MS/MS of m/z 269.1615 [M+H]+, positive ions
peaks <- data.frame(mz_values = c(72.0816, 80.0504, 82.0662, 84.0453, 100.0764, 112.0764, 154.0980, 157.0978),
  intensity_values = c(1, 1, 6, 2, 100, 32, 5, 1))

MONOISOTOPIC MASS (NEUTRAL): 268.1535
Formulas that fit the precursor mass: C9H21FN4O4 (-1.7 ppm), C12H20N4O3 (+2.5 ppm), C11H25ClN2O3 (-4.3 ppm), C11H24O7 (+7.5 ppm); 10 CHNOPSFCl formulas within 10 ppm
What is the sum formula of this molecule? C12H20N4O3
Report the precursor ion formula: C12H21N4O3+
What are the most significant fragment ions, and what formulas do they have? 112.0764 C6H10NO+; 100.0764 C5H10NO+; 82.0662 C5H8N+
Top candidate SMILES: CCCc1nc(CN2CCOC(C)C2C(N)=O)no1
Instrument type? Bruker timsTOF Pro 2
Energy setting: 40 eV
Collision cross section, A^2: 162.2
